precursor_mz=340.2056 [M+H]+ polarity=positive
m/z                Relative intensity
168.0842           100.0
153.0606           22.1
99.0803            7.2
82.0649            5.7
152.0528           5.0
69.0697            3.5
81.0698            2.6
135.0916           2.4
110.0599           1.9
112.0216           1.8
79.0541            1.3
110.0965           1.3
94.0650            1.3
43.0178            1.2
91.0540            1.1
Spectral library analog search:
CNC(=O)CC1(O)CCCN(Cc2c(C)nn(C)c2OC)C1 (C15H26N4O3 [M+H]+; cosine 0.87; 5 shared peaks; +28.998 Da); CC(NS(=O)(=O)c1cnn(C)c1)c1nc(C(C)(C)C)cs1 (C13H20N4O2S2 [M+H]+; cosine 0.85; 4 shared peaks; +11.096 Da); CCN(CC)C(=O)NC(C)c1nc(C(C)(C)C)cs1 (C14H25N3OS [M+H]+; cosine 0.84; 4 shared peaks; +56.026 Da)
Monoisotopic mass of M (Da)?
339.1980
Which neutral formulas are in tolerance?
C17H29N3O2S (+0.8 ppm), C10H29N9S2 (-1.2 ppm), C14H27F2N3O4 (+4.0 ppm); 14 CHNOPSFCl formulas within 5 ppm
Elemental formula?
C17H29N3O2S
Main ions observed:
168.0842 C9H14NS+, 153.0606 C8H11NS+, 99.0803 C6H11O+
Single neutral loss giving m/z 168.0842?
C8H16N2O2
Annotation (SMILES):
CC(NC(=O)N(C)CC1CCOCC1)c1nc(C(C)(C)C)cs1
Instrument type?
Orbitrap ID-X
Collision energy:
NCE 60%
